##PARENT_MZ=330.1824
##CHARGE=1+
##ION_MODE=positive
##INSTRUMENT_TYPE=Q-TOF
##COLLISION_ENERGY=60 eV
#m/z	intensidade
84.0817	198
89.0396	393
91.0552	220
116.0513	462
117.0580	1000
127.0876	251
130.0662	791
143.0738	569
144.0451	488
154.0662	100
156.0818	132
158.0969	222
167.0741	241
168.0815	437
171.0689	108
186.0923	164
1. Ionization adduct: [M+H]+
2. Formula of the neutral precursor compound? C18H23N3O3
3. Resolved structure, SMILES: CCCn1c(C(=O)OCC2CCCN2C(N)=O)cc2ccccc21
